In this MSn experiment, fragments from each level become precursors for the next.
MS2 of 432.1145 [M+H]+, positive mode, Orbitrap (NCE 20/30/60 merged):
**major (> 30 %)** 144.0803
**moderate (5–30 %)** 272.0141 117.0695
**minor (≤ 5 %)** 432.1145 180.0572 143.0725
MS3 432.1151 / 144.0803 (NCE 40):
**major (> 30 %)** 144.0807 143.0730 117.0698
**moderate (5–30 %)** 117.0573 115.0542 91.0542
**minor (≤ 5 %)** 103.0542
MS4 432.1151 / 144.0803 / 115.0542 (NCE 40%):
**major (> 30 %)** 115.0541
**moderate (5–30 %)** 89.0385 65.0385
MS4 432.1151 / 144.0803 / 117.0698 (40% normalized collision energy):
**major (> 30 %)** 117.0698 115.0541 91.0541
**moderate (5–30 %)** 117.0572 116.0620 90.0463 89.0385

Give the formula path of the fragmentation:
C21H23ClN3O3S+, minus C11H13ClN2O3S gives C10H10N+, minus CH3N gives C9H7+
C21H23ClN3O3S+, minus C11H13ClN2O3S gives C10H10N+, minus CHN gives C9H9+
What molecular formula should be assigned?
C21H22ClN3O3S
Which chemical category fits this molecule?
Benzenoids > Benzene and substituted derivatives > Sulfanilides
Identify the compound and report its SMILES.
O=C(NCCc1c[nH]c2ccccc12)c1ccc(Cl)c(N2CCCCS2(=O)=O)c1
